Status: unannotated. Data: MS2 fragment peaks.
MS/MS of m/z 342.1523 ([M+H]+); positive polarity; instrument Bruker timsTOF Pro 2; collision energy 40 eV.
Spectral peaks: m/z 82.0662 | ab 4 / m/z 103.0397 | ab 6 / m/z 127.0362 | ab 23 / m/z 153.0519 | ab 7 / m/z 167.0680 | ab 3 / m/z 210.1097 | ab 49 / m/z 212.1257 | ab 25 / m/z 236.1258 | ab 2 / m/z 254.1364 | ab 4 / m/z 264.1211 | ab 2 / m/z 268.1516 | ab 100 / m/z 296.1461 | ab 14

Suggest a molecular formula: C17H21F2NO4
Top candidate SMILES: COC(C)(C(=O)O)C(=O)N1CCC(Cc2ccc(F)c(F)c2)CC1
